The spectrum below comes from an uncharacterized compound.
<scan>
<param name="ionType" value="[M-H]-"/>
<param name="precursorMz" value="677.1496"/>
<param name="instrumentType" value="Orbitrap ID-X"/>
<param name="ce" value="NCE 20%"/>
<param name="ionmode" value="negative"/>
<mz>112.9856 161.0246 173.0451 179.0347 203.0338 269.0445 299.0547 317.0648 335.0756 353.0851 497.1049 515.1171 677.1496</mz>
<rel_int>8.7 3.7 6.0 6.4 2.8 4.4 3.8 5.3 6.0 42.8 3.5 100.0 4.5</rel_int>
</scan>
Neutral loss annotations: C9H6O3 (a caffeoyl unit) to 515.1171
What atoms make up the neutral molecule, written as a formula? C34H30O15
Structure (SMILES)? O=C(C=Cc1ccc(O)c(O)c1)OC1CC(O)(C(=O)O)CC(OC(=O)C=Cc2ccc(O)c(O)c2)C1OC(=O)C=Cc1ccc(O)c(O)c1
Compound: 3,4,5-tricaffeoylquinic acid
